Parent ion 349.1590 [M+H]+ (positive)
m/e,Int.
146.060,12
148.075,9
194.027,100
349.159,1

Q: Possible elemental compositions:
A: C14H27ClF2O5 (+0.6 ppm), C11H24N8OS2 (+0.8 ppm), C18H24N2O3S (+2.8 ppm); 32 CHNOPSFCl formulas within 5 ppm
Q: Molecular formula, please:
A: C18H24N2O3S
Q: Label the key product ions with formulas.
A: 194.027 C9H8NO2S+
Q: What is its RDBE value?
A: 8
Q: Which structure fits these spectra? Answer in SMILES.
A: Cn1cc(S(=O)(=O)NC(=O)CCCC2CCCC2)c2ccccc21
Q: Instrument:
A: Orbitrap ID-X
Q: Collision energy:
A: 20% (normalized)
